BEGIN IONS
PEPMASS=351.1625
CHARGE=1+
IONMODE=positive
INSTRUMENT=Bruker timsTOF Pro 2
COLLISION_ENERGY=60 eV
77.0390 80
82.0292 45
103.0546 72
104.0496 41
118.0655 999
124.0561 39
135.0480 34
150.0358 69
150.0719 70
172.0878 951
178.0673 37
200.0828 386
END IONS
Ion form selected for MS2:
[M+H]+
Uncharged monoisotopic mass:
350.1543
Assign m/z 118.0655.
C8H8N+
Indicative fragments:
77.0390 = phenyl
Anyone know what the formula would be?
C20H19FN4O
Degree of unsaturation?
13
Predicted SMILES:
Cn1c(CC(=O)N2CCCc3cccc(F)c32)nnc1-c1ccccc1
